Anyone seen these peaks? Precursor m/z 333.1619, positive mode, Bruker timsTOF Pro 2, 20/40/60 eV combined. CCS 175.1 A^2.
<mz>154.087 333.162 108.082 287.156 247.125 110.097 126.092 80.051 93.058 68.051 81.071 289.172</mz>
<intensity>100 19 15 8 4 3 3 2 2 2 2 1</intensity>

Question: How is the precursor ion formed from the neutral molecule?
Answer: [M+H]+
Question: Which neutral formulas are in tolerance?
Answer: C12H27Cl2FN4O (+0.1 ppm), C13H25ClN6S (-1.1 ppm), C18H21FN2O3 (+3.0 ppm); 53 CHNOPSFCl formulas within 10 ppm
Question: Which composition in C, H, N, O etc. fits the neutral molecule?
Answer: C18H21FN2O3
Question: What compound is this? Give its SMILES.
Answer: O=C(O)C1CCC(C(=O)N2CCCc3cc(F)ccc32)N1C1CC1
